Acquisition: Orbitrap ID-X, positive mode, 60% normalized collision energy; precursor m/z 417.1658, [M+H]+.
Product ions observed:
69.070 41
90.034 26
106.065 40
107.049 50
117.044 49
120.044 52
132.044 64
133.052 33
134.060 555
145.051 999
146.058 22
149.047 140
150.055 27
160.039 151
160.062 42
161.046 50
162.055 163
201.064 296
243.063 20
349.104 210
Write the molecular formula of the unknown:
C22H20N6O3
Any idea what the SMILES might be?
O=C1COc2ccccc2N1Cc1nc(-c2ccc3c(c2)nnn3C2CCCC2)no1
